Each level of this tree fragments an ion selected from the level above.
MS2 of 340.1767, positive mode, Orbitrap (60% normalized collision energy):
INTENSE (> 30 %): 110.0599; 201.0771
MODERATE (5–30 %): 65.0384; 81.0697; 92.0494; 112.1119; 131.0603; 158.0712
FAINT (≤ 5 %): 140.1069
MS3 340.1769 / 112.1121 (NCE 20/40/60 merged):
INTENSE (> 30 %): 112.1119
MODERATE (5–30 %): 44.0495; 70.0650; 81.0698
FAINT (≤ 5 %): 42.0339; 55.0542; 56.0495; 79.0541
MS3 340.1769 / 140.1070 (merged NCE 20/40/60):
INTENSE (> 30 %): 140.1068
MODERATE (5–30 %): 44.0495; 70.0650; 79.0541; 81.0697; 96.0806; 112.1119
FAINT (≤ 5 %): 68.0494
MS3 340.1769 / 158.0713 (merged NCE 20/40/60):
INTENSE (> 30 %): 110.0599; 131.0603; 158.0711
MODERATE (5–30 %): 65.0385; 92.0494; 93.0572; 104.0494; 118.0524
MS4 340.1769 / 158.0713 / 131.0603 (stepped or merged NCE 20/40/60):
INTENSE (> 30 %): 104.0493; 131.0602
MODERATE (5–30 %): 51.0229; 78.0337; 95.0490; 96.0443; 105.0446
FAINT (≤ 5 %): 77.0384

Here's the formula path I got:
C18H22N5O2+, minus C11H8N4O2 gives C7H14N+
C18H22N5O2+, minus C10H8N4O gives C8H14NO+
C18H22N5O2+, minus C9H14N2O2 gives C9H8N3+, minus CHN gives C8H7N2+
- What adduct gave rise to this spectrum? [M+H]+
- Elemental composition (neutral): C18H21N5O2
- Canonical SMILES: c1(Cn2nccc2N2C(=O)N(C)C3(CCCCC3)C2=O)ccccn1
